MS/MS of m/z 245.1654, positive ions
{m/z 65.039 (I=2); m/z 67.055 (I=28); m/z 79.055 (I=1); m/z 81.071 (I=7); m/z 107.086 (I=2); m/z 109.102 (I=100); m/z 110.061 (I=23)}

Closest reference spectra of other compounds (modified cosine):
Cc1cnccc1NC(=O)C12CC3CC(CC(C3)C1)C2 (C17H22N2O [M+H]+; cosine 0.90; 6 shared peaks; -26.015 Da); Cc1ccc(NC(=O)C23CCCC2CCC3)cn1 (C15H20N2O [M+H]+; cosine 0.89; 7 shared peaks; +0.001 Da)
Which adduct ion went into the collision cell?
[M+H]+
Formula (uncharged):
C15H20N2O
Major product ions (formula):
110.061 C6H8NO+; 109.102 C8H13+; 81.071 C6H9+; 67.055 C5H7+
Anyone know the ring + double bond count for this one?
7
Identified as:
N-(3-methylpyridin-4-yl)-octahydropentalene-3a-carboxamide
Report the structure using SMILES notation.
n1ccc(NC(=O)C23CCCC2CCC3)c(C)c1
Instrument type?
Bruker timsTOF Pro 2
Collision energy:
40 eV
Collision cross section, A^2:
162.3
